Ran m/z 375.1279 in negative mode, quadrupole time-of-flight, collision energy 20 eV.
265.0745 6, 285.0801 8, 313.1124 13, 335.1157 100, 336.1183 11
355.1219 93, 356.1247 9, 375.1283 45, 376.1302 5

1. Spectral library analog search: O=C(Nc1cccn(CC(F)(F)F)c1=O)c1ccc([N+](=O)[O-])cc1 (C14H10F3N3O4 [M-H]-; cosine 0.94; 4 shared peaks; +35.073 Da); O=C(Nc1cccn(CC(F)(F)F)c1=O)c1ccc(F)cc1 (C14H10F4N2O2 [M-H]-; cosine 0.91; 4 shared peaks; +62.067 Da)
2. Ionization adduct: [M-H]-
3. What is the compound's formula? C18H18F2N4O3
4. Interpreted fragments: 355.1219 C18H16FN4O3-; 335.1157 C18H15N4O3-
5. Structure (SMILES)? CC(=O)Nc1cc(NC(=O)c2ccnc(NC(=O)C(C)C)c2)c(F)cc1F
